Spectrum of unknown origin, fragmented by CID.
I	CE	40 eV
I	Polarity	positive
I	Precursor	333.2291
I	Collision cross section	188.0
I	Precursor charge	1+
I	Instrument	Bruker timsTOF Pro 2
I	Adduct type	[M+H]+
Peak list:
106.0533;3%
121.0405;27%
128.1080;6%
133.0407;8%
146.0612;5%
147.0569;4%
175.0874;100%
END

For [M+H]+ the neutral molecule weighs 333.2291 - 1.0073 = 332.2218.
There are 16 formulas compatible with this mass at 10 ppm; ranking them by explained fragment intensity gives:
C18H28N4O2 +1.8 ppm, 97%
C13H29ClN8 +4.4 ppm, 11%
C11H25FN10O +6.4 ppm, 6%
C15H29FN4O3 -1.6 ppm, 4%
m/z 128.1080 is explained by C18H28N4O2 as C7H14NO+; no subformula of C13H29ClN8 matches it.
Preferred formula C18H28N4O2 -- +1.8 ppm, RDBE 7, strongest fragment support.
So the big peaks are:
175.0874 C10H11N2O+, loss of C8H18N2O
147.0569 C8H7N2O+, loss of C10H22N2O
146.0612 C9H8NO+, loss of C9H21N3O
133.0407 C7H5N2O+, loss of C11H24N2O
128.1080 C7H14NO+, loss of C11H15N3O
121.0405 C6H5N2O+, loss of C12H24N2O
106.0533 C6H6N2+, loss of C12H23N2O2
Assign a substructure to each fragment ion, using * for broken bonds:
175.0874 *C(=O)c1ccc(NCC2CC2)nc1
147.0569 *CN(C)C(=O)c1ccc(*)nc1
128.1080 *CC1CC(OC)CN1C
121.0405 *Nc1ccc(C(*)=O)cn1
Assigned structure COC1CC(CN(C)C(=O)c2ccc(NCC3CC3)nc2)N(C)C1; molecular formula C18H28N4O2.
